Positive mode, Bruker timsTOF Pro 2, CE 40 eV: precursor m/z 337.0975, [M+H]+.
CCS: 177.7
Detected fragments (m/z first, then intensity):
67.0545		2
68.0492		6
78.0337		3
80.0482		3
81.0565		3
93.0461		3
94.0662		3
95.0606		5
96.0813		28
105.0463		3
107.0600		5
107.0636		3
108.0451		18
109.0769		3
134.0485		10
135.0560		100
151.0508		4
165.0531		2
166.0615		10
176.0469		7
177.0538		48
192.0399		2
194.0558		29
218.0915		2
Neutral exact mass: 336.0892
Q: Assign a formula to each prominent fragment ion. 176.0469 C8H6N3O2+; 96.0813 C6H10N+; 94.0662 C6H8N+; 68.0492 C4H6N+
What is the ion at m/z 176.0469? C8H6N3O2+
Q: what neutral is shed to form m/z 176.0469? C6H11NO2S
Give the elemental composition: C14H16N4O4S
Structure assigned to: 1-methyl-2,4-dioxo-N,N-bis(prop-2-en-1-yl)-1H,2H,3H,4H-pyrido[2,3-d]pyrimidine-6-sulfonamide
Tentative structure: C=CCN(CC=C)S(=O)(=O)c1cnc2c(c1)c(=O)[nH]c(=O)n2C
